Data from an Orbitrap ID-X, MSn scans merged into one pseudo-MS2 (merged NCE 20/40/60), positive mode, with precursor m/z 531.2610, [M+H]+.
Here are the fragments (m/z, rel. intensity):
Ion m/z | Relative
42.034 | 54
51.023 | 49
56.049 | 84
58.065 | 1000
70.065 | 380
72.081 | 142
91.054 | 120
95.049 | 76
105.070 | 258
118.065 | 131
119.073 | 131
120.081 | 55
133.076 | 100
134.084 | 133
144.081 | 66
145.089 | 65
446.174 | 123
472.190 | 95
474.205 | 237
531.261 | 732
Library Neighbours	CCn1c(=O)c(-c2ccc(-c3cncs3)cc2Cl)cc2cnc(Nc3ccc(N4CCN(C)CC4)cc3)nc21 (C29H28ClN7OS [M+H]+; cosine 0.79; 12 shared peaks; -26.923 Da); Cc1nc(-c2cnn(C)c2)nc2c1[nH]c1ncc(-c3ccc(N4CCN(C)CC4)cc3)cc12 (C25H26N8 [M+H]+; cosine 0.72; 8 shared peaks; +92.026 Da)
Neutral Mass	530.2543
Formula	C31H30N8O
Class	Diazinanes / Piperazines
Name	Lck Inhibitor
Smiles	Cc1cccc(C)c1-n1c(=O)c2cnc(Nc3ccc(N4CCN(C)CC4)cc3)nc2n2c3ccccc3nc12
